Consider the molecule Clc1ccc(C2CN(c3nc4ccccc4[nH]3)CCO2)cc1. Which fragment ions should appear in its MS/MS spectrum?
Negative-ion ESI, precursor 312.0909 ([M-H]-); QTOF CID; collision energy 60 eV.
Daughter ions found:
Large [30-100%]: 117.046	131.050	132.056	158.073. Medium [5-30%]: 133.040	142.040	146.072	156.056.
CCS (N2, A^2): 177.5
